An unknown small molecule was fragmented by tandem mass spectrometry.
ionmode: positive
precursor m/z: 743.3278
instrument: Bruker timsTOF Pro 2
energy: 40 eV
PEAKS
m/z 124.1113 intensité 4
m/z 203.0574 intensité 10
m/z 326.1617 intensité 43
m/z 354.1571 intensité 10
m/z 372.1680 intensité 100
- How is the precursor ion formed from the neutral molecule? [2M+H]+
- Molecular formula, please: C18H21N5O4
- Can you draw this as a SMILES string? O=C(O)C1CC2CCCCC2N1C(=O)CCc1nc(-c2ncccn2)no1
- Compound: 1-{3-[3-(pyrimidin-2-yl)-1,2,4-oxadiazol-5-yl]propanoyl}-octahydro-1H-indole-2-carboxylic acid
